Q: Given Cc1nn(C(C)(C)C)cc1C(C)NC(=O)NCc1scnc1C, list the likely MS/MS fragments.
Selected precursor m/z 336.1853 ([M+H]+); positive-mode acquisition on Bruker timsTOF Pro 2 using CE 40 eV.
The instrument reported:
+++ (> 30 %): 109.077 [C6H9N2+] 155.028 [C6H7N2OS+]
++ (5–30 %): 172.055 [C6H10N3OS+] 112.022 [C5H6NS+] 280.123 [C12H18N5OS+] 83.060 [C4H7N2+] 152.082 [C7H10N3O+]
Collision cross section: 176.3
